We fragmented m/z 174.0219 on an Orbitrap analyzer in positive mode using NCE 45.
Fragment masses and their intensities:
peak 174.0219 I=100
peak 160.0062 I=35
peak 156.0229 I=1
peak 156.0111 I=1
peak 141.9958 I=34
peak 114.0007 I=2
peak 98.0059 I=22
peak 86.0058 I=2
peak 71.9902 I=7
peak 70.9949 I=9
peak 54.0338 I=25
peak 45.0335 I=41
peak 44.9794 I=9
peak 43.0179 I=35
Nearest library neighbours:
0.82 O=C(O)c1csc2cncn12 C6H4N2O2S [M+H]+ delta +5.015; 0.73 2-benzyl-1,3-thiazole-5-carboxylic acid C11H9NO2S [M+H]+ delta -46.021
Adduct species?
[M+H]+
Formula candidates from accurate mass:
C6H7NO3S (-0.2 ppm), C4H9F2NS2 (+1.0 ppm), C4HF2N5O (-1.7 ppm)
What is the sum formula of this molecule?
C6H7NO3S
Top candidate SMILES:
COCc1nc(C(=O)O)cs1
